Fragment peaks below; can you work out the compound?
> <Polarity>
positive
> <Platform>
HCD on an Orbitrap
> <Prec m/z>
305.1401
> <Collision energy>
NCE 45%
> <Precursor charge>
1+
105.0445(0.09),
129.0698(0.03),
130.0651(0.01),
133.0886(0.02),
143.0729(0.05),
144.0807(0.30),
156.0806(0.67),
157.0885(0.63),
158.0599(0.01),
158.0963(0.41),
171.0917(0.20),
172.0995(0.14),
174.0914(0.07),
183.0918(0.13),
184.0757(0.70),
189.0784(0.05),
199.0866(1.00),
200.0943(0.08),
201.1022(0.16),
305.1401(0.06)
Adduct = [M+H]+
Formula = C18H16N4O
Smiles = c1cncc(C=NNC(=O)c2cc3cc(C)ccc3nc2C)c1
Name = 2,6-dimethyl-N'-(3-pyridinylmethylene)-3-quinolinecarbohydrazide
